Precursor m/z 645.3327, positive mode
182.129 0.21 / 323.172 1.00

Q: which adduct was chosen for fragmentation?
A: [2M+H]+
Q: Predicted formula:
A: C15H22N4O4
Q: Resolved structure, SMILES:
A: Cc1nnc(C2CCCN(C(=O)CN3CCOCC3=O)C2C)o1
Q: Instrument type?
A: Bruker timsTOF Pro 2
Q: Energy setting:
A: 20 eV
Q: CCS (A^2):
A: 238.7
